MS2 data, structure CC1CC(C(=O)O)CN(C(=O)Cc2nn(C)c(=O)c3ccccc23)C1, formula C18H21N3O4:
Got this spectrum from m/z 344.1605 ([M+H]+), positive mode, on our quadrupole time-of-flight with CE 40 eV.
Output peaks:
+ [below 5%]: 144.046; 145.077
++ [5-30%]: 98.097; 126.092; 144.103; 145.053; 146.061; 155.061; 201.067
+++ [above 30% of base peak]: 173.072
CCS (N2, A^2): 181.1
